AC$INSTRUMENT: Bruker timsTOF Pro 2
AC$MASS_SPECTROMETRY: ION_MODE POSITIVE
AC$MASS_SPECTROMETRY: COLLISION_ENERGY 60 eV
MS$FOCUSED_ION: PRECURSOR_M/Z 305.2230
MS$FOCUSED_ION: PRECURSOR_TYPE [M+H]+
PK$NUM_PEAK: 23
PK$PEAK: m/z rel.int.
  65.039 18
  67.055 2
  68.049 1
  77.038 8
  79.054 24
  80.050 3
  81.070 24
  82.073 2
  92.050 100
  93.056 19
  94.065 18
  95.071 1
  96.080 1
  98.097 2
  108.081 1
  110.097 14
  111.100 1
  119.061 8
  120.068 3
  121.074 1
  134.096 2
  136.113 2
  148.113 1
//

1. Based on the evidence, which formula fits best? C18H28N2O2
2. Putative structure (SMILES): OC1(CN(Cc2cccnc2)CC2(O)CCCC2)CCCC1
